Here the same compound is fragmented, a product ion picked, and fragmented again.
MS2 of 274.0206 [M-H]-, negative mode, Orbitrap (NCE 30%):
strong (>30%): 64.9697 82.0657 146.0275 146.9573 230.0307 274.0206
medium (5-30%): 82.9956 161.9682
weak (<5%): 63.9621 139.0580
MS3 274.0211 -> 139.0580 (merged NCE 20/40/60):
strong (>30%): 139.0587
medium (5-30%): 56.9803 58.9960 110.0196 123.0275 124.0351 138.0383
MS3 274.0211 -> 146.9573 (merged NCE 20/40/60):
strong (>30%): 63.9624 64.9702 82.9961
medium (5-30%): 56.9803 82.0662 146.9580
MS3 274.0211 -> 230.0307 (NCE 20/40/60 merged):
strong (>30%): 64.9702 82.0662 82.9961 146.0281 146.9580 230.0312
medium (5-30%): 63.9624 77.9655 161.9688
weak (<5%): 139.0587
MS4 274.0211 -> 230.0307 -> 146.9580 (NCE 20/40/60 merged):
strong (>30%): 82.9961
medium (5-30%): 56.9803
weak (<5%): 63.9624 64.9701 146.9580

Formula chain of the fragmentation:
C10H12NO4S2- -(C6H9NO2)-> C4H3O2S2-
C10H12NO4S2- -(CO2)-> C9H12NO2S2- -(C5H9N)-> C4H3O2S2-
{"formula": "C10H13NO4S2", "smiles": "c1cscc1S(=O)(=O)N1CCC(C(=O)O)CC1"}
